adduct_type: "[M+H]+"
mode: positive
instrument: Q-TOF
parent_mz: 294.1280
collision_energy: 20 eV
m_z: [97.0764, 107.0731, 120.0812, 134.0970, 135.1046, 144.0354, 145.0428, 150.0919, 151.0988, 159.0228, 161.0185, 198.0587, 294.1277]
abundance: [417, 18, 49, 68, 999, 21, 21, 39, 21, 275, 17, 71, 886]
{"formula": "C14H19N3O2S", "smiles": "Cc1nc(S(=O)(=O)Nc2cccc(C(C)C)c2)cn1C", "name": "1,2-dimethyl-N-[3-(propan-2-yl)phenyl]-1H-imidazole-4-sulfonamide"}
